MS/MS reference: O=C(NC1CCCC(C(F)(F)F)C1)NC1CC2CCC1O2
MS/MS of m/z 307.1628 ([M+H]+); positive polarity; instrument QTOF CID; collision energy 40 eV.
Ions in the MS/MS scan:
high, >30%:
79.054, 97.065, 114.092
mid, 5-30%:
72.045, 77.039, 96.081, 111.061, 131.067
low, <5%:
67.055, 70.066, 151.073
